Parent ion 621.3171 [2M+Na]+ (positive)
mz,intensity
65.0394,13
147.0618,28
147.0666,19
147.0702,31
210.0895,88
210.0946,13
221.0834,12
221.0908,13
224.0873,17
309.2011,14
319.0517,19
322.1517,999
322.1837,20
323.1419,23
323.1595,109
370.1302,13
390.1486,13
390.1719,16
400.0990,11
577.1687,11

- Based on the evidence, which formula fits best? C17H21N3O2
- Formula, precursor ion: C34H42N6NaO4+
- Elucidated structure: Cc1noc(C)c1NC(=O)NC(c1ccccc1)C1CCC1
- Instrument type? Bruker timsTOF Pro 2
- CE: stepped 20/40/60 eV
- Collision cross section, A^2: 251.0
